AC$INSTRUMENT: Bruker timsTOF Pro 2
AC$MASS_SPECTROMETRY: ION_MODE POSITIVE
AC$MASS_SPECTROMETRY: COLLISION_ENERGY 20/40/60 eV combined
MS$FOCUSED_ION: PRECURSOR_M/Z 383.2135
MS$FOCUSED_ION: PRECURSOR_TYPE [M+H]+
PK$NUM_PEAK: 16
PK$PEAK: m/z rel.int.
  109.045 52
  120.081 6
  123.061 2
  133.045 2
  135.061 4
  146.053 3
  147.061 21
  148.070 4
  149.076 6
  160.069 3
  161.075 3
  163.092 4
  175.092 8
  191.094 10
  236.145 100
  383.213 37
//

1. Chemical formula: C23H27FN2O2
2. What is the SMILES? CC(NCC1(c2ccc(F)cc2)CCOCC1)C(=O)N1CCc2ccccc21
3. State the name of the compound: 1-(2,3-dihydro-1H-indol-1-yl)-2-({[4-(4-fluorophenyl)oxan-4-yl]methyl}amino)propan-1-one
